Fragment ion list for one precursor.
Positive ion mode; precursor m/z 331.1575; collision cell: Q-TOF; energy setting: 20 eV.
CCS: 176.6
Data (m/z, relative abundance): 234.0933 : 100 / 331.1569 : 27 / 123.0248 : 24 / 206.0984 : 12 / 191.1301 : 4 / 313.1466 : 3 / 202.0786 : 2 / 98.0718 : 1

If [M+H]+ is correct, the neutral compound is 331.1575 - 1.0073 = 330.1502 Da.
49 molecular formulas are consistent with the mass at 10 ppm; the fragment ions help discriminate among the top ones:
C14H20F2N4O3 -0.4 ppm, 100%
C17H19FN4O2 +3.1 ppm, 100%
C20H18N4O +6.5 ppm, 100%
C10H16F2N10O +7.8 ppm, 100%
C17H19FN4O2 and C20H18N4O explain the fragments about equally well. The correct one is C17H19FN4O2 (+3.1 ppm, RDBE 10).
Fragment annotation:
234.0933 C13H13FNO2+, loss of C4H7N3
206.0984 C12H13FNO+, loss of C5H7N3O
123.0248 C7H4FO+, loss of C10H16N4O
It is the C17H19FN4O2 compound drawn as Cn1ccc(NC(=O)C2CCCN(C(=O)c3ccc(F)cc3)C2)n1.
